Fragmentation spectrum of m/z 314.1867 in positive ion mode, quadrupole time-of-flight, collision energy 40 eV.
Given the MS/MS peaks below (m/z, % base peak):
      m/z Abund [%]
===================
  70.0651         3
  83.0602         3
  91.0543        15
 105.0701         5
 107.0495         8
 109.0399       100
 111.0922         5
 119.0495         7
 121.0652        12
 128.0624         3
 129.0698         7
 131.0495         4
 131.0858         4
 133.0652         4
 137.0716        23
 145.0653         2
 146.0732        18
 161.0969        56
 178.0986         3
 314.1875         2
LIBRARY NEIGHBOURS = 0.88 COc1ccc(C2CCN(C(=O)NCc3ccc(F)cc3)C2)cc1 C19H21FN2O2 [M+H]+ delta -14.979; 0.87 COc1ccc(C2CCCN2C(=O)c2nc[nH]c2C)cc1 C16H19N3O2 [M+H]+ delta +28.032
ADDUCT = [M+H]+
FORMULA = C18H23N3O2
FRAGMENTS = 161.0969 C11H13O+, 146.0732 C8H8N3+, 137.0716 C7H9N2O+, 109.0399 C5H5N2O+, 91.0543 C7H7+
DIAGNOSTIC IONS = 91.0543 = benzyl/tropylium
GROUPS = amide, methoxy, benzene ring, pyrrolidine, pyrazole
SMILES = CCn1nc(C)cc1C(=O)N1CCCC1c1ccc(OC)cc1
NAME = 1-ethyl-5-[2-(4-methoxyphenyl)pyrrolidine-1-carbonyl]-3-methyl-1H-pyrazole
